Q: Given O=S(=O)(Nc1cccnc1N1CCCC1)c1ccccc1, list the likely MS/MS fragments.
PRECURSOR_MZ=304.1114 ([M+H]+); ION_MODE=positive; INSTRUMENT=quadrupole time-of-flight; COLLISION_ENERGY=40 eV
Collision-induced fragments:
[120.059 : 100 / 121.077 : 42 (C7H9N2+) / 108.069 : 32 (C6H8N2+) / 134.072 : 14 (C7H8N3+) / 135.080 : 14 / 119.061 : 12 (C7H7N2+) / 94.054 : 6 (C5H6N2+) / 163.111 : 5 / 70.067 : 3 (C4H8N+) / 145.077 : 3 (C9H9N2+)]
CCS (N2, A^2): 165.6
